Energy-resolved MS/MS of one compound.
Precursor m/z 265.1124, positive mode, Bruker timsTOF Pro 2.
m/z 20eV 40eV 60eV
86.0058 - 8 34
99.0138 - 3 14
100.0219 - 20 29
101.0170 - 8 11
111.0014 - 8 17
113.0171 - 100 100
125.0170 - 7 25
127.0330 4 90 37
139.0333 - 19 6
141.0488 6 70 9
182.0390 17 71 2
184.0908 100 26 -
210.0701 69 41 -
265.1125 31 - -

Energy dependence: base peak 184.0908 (C8H14N3S+) at low CE -> 113.0171 (C4H5N2S+) at high CE.
{"adduct": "[M+H]+", "fragments": "210.0701 C9H12N3OS+; 184.0908 C8H14N3S+; 182.0390 C7H8N3OS+; 141.0488 C6H9N2S+; 139.0333 C6H7N2S+; 127.0330 C5H7N2S+; 125.0170 C5H5N2S+; 113.0171 C4H5N2S+", "formula": "C12H16N4OS", "smiles": "C#CCNC(=O)N1CCCN(c2nccs2)CC1"}
